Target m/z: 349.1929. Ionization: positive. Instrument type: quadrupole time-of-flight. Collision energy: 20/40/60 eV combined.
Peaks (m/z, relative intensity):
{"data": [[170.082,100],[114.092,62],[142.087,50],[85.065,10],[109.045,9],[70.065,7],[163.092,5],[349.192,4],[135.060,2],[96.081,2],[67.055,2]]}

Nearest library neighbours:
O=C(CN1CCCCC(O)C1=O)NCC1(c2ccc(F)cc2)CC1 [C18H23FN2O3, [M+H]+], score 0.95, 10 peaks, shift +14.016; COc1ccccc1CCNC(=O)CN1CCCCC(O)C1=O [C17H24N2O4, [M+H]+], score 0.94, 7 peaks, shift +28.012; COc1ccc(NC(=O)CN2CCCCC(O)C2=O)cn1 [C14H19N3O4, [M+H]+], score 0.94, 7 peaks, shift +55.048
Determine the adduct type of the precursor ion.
[M+H]+
Possible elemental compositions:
C19H25FN2O3 (+2.0 ppm), C19H28N2O2S (-4.4 ppm), C13H27F3N2O5 (-4.5 ppm), C17H22F2N6 (-5.1 ppm), C19H25F5 (-5.8 ppm); 41 CHNOPSFCl formulas within 10 ppm
From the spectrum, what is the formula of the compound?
C19H25FN2O3
Characteristic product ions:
109.045 = fluorobenzyl
Structure, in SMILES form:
O=C(CN1CCCCC(O)C1=O)NCC1(Cc2ccc(F)cc2)CC1
Putative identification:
N-({1-[(4-fluorophenyl)methyl]cyclopropyl}methyl)-2-(3-hydroxy-2-oxoazepan-1-yl)acetamide
